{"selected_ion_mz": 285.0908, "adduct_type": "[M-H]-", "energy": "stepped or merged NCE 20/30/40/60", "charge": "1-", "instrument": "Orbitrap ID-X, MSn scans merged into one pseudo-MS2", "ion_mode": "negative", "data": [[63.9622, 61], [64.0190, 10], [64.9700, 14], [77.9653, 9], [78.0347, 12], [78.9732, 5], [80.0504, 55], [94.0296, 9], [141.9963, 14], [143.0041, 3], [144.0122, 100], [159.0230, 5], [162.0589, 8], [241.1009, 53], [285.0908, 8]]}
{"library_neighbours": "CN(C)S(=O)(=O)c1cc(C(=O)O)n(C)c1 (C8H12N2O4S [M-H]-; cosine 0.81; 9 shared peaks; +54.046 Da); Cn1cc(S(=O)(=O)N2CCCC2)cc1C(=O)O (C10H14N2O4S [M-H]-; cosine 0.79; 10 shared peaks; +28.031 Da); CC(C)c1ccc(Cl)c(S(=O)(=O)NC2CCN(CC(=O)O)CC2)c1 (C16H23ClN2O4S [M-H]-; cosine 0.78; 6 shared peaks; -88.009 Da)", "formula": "C12H18N2O4S", "precursor_ion": "C12H17N2O4S-", "smiles": "CC1CCCN(S(=O)(=O)c2cc(C(=O)O)n(C)c2)C1", "name": "1-METHYL-4-[(3-METHYLPIPERIDIN-1-YL)SULFONYL]-1H-PYRROLE-2-CARBOXYLIC ACID"}
